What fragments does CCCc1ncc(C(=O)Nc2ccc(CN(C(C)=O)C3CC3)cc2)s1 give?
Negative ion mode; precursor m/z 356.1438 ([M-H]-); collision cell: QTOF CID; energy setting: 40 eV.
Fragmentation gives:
[
146.0611 [4] (C9H8NO-)
126.0381 [21] (C6H8NS-)
98.0615 [100] (C5H8NO-)
80.0519 [8] (C5H6N-)
]
